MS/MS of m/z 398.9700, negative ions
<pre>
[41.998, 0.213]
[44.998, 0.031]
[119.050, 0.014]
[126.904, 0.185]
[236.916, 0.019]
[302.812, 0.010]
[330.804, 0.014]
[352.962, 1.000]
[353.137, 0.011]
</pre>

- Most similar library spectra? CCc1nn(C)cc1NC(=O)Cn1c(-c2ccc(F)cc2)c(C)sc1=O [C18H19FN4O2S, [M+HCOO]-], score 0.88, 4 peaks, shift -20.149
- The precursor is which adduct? [M+HCOO]-
- How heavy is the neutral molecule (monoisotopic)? 353.9713
- What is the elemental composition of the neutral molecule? C9H11IN2O5
- Key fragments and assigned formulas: 126.904 I-; 41.998 CNO-
- Signature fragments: 126.904 = iodide, 41.998 = cyanate
- What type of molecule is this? Pyrimidine 2-deoxyribonucleosides
- SMILES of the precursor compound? O=c1[nH]c(=O)n(C2CC(O)C(CO)O2)cc1I
- Known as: idoxuridine
- MS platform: Orbitrap ID-X
- Energy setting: stepped or merged NCE 15/20/60
